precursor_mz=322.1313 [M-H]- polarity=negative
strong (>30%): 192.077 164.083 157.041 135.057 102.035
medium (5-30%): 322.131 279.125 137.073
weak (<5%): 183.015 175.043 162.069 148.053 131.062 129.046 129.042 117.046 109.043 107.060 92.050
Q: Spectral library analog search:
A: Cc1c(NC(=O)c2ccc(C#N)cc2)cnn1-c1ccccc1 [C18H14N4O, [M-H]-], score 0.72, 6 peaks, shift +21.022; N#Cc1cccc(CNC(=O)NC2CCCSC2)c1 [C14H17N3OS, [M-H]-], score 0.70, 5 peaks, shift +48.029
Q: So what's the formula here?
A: C17H17N5O2
Q: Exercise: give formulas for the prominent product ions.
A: 192.077 C9H10N3O2-; 164.083 C8H10N3O-; 157.041 C9H5N2O-
Q: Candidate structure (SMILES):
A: Cn1cnc2c(c1=O)CCN(C(=O)NCc1ccc(C#N)cc1)C2
Q: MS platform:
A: Bruker timsTOF Pro 2
Q: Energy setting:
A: 20/40/60 eV combined
Q: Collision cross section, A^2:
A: 183.7
